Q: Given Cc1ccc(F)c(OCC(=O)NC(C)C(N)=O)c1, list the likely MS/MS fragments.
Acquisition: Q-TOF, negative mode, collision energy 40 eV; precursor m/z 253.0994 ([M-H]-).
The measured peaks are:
m/z = 74.026; rel = 7; id = C2H4NO2-
m/z = 109.046; rel = 57; id = C7H6F-
m/z = 124.058; rel = 100; id = C7H7FN-
m/z = 130.064; rel = 14; id = C9H8N-
m/z = 131.062; rel = 18
m/z = 131.064; rel = 10
m/z = 132.046; rel = 25
m/z = 133.068; rel = 3
m/z = 146.061; rel = 4; id = C9H8NO-
m/z = 148.076; rel = 16; id = C9H10NO-
m/z = 148.079; rel = 6
m/z = 150.071; rel = 10; id = C9H9FN-
m/z = 152.086; rel = 14; id = C9H11FN-
m/z = 163.043; rel = 22
m/z = 175.085; rel = 7
m/z = 175.092; rel = 2
m/z = 176.091; rel = 4
m/z = 177.100; rel = 4
m/z = 196.075; rel = 9
m/z = 196.085; rel = 3
